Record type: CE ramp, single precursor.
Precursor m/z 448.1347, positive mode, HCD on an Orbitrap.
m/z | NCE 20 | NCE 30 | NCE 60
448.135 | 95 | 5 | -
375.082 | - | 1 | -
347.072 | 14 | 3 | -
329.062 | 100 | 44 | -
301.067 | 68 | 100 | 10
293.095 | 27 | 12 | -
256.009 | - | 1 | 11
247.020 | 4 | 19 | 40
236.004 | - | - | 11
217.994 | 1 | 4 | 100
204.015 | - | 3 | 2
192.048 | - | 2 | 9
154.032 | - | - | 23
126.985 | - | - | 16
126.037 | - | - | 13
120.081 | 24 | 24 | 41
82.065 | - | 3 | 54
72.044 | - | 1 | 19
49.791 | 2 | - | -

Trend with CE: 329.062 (C13H17N2O4S2+) dominant early, 217.994 (C7H8NO3S2+) dominant late.
adduct	[M+H]+
fragments	329.062 C13H17N2O4S2+; 301.067 C12H17N2O3S2+; 293.095 C14H17N2O3S+; 256.009 C10H10NO3S2+; 247.020 C8H11N2O3S2+; 217.994 C7H8NO3S2+; 154.032 C7H8NOS+; 126.985 C5H3O2S+
formula	C21H25N3O4S2
smiles	C1CN(C(=O)C2CCN(S(=O)(=O)c3cc(C(=O)N(C)C)cs3)CC2)c2ccccc21
name	5-{[4-(2,3-DIHYDRO-1H-INDOLE-1-CARBONYL)PIPERIDIN-1-YL]SULFONYL}-N,N-DIMETHYLTHIOPHENE-3-CARBOXAMIDE
